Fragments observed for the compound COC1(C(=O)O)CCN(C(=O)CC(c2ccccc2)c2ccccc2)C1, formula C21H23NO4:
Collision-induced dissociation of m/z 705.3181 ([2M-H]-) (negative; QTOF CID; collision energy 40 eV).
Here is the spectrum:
STRONG (above 30% of base peak): [352.156 [C21H22NO4-]]
MEDIUM (5-30%): [144.066 [C6H10NO3-] 308.166 [C20H22NO2-]]
WEAK (below 5%): [224.107 [C15H14NO-]]
Collision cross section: 262.4
